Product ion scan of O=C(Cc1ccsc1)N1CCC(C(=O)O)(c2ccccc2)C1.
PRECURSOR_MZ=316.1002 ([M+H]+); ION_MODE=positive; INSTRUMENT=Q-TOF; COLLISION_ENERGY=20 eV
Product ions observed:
316.1003 (100), 146.0968 (84), 192.1021 (60), 270.0946 (41), 97.0110 (8)
CCS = 173.4
